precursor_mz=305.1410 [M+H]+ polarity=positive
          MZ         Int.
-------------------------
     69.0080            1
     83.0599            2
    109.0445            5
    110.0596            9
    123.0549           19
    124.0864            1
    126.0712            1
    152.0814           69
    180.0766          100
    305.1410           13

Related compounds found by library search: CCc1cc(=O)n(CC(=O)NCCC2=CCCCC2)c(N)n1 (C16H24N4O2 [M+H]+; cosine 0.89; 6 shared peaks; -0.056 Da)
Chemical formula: C15H17FN4O2
Determine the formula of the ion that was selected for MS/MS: C15H18FN4O2+
Notable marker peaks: 109.0445 = fluorobenzyl
Tentative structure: Cc1nc(N)n(CC(=O)NCc2ccc(F)cc2)c(=O)c1C
Instrument: Orbitrap ID-X
CE: stepped or merged NCE 20/30/60
